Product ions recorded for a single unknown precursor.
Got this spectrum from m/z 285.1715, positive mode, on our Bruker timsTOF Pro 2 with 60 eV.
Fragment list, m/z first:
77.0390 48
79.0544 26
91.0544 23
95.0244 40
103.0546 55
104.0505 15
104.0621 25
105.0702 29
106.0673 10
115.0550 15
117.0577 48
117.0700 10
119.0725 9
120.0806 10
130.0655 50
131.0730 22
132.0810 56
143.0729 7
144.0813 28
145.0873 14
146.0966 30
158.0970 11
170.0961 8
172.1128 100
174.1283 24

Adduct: [M+H]+
Neutral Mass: 284.1637
Precursor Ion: C16H21N4O+
Fragments: 172.1128 C12H14N+; 132.0810 C9H10N+; 103.0546 C8H7+
Diagnostic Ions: 77.0390 = phenyl
Formula: C16H20N4O
Rdbe: 9
Groups: amide, aniline nitrogen, benzene ring, pyrrolidine, pyrazole
Smiles: CC(NC(=O)c1cc[nH]n1)c1cccc(N2CCCC2)c1
Name: N-{1-[3-(pyrrolidin-1-yl)phenyl]ethyl}-1H-pyrazole-3-carboxamide
